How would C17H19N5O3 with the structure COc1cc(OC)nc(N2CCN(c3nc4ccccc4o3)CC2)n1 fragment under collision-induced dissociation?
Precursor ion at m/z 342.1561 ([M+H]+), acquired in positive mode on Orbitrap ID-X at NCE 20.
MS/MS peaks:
182.093 / 12 (C8H12N3O2+)
208.108 / 6 (C10H14N3O2+)
342.156 / 100 (C17H20N5O3+)
